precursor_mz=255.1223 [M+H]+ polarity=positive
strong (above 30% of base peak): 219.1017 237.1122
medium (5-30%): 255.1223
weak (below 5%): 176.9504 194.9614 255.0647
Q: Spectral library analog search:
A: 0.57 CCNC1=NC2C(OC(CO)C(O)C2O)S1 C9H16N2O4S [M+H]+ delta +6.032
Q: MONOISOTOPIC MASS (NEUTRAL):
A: 254.1154
Q: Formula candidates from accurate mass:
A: C11H20F2O2S (-0.7 ppm), C7H11FN10 (-0.8 ppm), C13H18O5 (-1.6 ppm), C7H19N4O4P (+2.5 ppm), C14H22S2 (-5.0 ppm); 8 CHNOPSFCl formulas within 5 ppm
Q: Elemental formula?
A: C13H18O5
Q: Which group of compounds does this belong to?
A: Organooxygen compounds / Carbonyl compounds
Q: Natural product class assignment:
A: Polyketides / Phloroglucinols
Q: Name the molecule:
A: Phomalone
Q: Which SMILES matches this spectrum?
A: CCCC(=O)c1c(OC)cc(O)c(CCO)c1O
Q: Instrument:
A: Orbitrap ID-X
Q: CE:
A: NCE 20%
